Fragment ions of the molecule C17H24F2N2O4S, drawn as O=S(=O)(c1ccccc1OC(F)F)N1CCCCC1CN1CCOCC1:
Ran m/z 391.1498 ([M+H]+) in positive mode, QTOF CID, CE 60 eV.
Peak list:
Major (above 30% of base peak): 95.030 100.076 206.993. Moderate (5-30%): 75.023 79.055 81.070 84.081 96.081 98.097 105.034 106.042 111.025 115.036 123.036 126.092 128.088 140.028 158.992 178.998 189.002.
